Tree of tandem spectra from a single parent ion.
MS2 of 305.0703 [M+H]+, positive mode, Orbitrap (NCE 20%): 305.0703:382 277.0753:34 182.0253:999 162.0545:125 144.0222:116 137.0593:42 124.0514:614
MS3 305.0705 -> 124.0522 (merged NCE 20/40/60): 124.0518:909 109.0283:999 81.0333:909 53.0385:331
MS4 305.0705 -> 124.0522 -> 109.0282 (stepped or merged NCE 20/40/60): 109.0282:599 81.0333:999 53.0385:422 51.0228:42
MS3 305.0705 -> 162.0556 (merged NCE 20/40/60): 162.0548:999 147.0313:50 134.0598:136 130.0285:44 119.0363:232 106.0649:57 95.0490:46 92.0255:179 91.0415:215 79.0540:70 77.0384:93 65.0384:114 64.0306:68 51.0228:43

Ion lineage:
C13H13N4O3S+ -(C6H5N4OS)-> C7H8O2+ -(CH3)-> C6H5O2+
Q: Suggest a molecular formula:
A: C13H12N4O3S
Q: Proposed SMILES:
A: COc1ccc(OCc2nn3c(=O)c(C)nnc3s2)cc1
